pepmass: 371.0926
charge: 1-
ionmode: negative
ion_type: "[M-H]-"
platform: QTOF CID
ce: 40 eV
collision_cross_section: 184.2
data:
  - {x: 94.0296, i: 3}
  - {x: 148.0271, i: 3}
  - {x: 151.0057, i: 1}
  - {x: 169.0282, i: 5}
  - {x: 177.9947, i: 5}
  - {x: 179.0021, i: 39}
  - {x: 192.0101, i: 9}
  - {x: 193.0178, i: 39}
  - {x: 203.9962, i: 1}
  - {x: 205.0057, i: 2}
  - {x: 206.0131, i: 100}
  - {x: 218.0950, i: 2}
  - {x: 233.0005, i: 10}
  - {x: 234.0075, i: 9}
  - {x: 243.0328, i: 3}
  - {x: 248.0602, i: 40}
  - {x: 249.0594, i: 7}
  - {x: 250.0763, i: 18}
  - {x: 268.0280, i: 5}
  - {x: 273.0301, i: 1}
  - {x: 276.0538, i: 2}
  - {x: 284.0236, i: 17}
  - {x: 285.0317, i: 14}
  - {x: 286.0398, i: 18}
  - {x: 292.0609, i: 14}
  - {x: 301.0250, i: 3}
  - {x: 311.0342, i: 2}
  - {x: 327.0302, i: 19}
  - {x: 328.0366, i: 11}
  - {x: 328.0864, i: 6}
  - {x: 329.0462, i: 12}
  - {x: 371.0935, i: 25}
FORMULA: C18H17ClN4O3
SMILES: CCCN(Cc1nc2cc(Cl)ccc2c(=O)[nH]1)C(=O)c1cc[nH]c(=O)c1
